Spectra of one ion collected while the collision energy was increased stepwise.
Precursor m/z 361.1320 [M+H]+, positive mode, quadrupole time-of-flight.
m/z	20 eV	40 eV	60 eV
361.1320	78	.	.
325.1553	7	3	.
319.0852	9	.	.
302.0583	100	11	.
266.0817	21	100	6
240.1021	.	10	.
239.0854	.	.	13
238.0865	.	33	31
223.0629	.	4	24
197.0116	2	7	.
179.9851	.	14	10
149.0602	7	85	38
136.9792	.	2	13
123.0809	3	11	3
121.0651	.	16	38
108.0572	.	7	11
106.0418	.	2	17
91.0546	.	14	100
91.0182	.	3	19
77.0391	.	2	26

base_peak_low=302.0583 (C16H13ClNO3+); base_peak_high=91.0546 (C7H7+)
Major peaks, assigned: 302.0583 C16H13ClNO3+, 266.0817 C16H12NO3+, 240.1021 C15H14NO2+, 238.0865 C15H12NO2+, 223.0629 C11H12ClN2O+, 179.9851 C8H3ClNO2+, 149.0602 C9H9O2+, 136.9792 C7H2ClO+
Which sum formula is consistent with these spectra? C19H21ClN2O3
Structure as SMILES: COc1cc(C(=O)Nc2cc(C(=O)NC(C)C)ccc2Cl)ccc1C
